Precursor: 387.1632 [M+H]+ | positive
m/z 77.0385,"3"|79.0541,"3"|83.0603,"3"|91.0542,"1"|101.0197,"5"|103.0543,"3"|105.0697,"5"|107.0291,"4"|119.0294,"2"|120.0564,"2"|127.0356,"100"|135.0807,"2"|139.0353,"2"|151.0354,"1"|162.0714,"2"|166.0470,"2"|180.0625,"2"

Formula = C20H20F2N4O2
Smiles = C(CNC(=O)c1nnn(Cc2ccc(F)cc2F)c1C)c1cccc(OC)c1
Instrument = Bruker timsTOF Pro 2
Collision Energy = 60 eV
Ccs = 188.2
